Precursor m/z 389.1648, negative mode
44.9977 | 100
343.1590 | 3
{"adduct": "[M+HCOO]-", "candidate_formulas": "C18H24N4OS (-1.4 ppm), C15H22F2N4O3 (+1.7 ppm), C15H30F2O2S2 (+3.1 ppm); 25 CHNOPSFCl formulas within 5 ppm", "formula": "C18H24N4OS", "precursor_ion": "C19H25N4O3S-", "smiles": "CC(C)(C)NC(=O)C1CCN(c2ncnc3sc4c(c23)CCC4)C1", "instrument": "Orbitrap ID-X", "collision_energy": "NCE 20"}
